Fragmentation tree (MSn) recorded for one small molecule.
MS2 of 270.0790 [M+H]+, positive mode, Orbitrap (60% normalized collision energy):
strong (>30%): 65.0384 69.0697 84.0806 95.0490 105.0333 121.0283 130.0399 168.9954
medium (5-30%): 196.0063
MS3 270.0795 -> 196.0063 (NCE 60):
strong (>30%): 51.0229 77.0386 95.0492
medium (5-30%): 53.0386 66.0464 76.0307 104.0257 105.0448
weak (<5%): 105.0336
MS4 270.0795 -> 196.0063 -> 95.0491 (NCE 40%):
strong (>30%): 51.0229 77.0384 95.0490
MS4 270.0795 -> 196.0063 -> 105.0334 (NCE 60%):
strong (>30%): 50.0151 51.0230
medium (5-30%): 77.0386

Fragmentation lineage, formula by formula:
C12H16NO4S+ -(C4H10O)-> C8H6NO3S+ -(CHNO2S)-> C7H5O+
{"formula": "C12H15NO4S", "name": "2-(piperidin-1-ylsulfonyl)benzoic acid", "smiles": "O=C(O)c1ccccc1S(=O)(=O)N1CCCCC1"}
